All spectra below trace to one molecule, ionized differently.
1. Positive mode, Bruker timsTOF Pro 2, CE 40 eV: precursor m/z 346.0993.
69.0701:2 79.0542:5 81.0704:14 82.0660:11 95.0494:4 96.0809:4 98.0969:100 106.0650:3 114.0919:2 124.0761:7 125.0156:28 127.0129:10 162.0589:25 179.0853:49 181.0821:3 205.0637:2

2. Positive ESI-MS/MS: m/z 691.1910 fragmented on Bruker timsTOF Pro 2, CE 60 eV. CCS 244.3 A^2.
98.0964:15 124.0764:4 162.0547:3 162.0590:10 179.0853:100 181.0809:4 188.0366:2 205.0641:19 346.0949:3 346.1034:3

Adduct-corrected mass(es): 345.0920 from 346.0993 as [M+H]+; 345.0919 from 691.1910 as [2M+H]+.
formula: C14H20ClN3O3S
fragments: from the [M+H]+ precursor, 162.0589 C6H12NO2S+, 125.0156 C7H6Cl+, 98.0969 C6H12N+, 82.0660 C5H8N+, 81.0704 C6H9+
smiles: NS(=O)(=O)CC1CCN(C(=O)NCc2cccc(Cl)c2)CC1
